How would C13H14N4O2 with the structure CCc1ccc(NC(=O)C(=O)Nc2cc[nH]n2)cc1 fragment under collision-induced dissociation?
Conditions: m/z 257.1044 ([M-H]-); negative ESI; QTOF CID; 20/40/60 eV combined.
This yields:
ProductMz,RA
82.0417,100
108.0208,57
120.0822,48
186.1040,10
257.1044,52
CCS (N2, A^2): 164.0
